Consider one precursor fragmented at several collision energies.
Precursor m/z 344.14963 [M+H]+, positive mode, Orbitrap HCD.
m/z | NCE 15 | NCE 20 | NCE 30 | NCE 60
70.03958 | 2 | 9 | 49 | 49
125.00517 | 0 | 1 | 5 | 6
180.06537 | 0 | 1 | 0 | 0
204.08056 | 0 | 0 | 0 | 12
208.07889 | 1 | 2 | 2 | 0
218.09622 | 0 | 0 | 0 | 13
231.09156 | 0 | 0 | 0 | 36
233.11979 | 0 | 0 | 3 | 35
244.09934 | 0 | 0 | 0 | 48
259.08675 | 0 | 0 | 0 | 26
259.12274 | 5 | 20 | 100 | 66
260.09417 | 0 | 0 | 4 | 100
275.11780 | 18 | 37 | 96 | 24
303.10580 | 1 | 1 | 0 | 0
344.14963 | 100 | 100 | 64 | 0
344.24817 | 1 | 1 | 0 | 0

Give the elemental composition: C20H17N5O. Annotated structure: CCc1ccc(-c2cc(C(=O)Nn3cnnc3)c3ccccc3n2)cc1.
